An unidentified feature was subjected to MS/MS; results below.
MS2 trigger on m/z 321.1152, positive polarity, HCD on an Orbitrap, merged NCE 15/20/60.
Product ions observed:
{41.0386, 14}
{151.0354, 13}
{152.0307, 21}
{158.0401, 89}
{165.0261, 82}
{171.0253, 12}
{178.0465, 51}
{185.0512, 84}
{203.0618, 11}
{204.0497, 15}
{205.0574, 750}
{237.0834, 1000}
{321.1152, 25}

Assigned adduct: [M+H]+. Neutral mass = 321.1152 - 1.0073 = 320.1079 Da.
Mass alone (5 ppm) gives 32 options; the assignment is C15H14F2N4O2, error -1.7 ppm, RDBE 10.
Fragments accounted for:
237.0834 C12H11F2N2O+, loss of C3H4N2O
205.0574 C11H7F2N2+, loss of C4H8N2O2
185.0512 C11H6FN2+, loss of C4H9FN2O2
178.0465 C10H6F2N+, loss of C5H9N3O2
165.0261 C8H3F2N2+, loss of C7H12N2O2
These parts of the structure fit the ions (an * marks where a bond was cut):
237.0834 *C1CC(OC)CN1c1c(F)cc(C#N)cc1F
205.0574 *C1CC(*)N(c2c(F)cc(C#N)cc2F)C1
165.0261 *CN(*)c1c(F)cc(C#N)cc1F
Output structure COC1CC(c2nnc(C)o2)N(c2c(F)cc(C#N)cc2F)C1, formula C15H14F2N4O2.
